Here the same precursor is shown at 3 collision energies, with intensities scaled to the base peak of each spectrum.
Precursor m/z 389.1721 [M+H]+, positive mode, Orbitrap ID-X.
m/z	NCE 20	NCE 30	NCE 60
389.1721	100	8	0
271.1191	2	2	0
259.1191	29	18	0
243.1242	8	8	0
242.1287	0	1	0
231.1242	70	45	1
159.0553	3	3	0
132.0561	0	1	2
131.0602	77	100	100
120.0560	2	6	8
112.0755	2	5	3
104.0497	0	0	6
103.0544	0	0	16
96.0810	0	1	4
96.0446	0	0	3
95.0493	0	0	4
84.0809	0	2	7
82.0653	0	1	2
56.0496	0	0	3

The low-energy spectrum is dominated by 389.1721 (C21H21N6O2+), the high-energy spectrum by 131.0602 (C8H7N2+).
FORMULA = C21H20N6O2
SMILES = O=C(Cn1ncc2ccccc21)N1CCC(c2nc(-c3ccccn3)no2)CC1
